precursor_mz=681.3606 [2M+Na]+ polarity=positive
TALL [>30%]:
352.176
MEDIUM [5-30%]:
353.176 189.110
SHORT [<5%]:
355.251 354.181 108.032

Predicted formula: C17H23N5O2. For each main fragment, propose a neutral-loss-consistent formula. 189.110 C8H14N4Na+. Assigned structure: COc1cccc(CNC(=O)Nc2ncn(C3CCCCC3)n2)c1. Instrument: Bruker timsTOF Pro 2. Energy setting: 60 eV. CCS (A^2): 272.6.
